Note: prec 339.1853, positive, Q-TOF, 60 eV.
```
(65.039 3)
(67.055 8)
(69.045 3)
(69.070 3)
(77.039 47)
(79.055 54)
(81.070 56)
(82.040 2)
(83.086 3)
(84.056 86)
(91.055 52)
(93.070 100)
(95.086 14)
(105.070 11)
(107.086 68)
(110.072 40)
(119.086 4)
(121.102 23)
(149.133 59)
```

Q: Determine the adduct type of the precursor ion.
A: [M+H]+
Q: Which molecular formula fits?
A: C16H26N4O2S
Q: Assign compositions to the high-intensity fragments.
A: 149.133 C11H17+; 107.086 C8H11+; 93.070 C7H9+; 84.056 C3H6N3+; 81.070 C6H9+
Q: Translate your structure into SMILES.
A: CC(NS(=O)(=O)CC12CC3CC(CC(C3)C1)C2)c1nncn1C
